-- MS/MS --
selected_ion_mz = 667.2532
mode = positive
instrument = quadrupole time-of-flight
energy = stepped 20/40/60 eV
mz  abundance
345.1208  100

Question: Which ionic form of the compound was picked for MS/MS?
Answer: [2M+Na]+
Question: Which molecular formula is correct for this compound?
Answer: C19H18N2O3
Question: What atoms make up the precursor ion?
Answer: C38H36N4NaO6+
